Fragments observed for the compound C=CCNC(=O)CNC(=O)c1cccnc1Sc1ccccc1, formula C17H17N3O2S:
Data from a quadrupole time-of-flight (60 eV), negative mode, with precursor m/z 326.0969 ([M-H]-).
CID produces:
92.0512   161, 109.0124   176 C6H5S-, 110.0081   1000 C5H4NS-, 133.0121   174, 150.0008   22, 159.0271   36
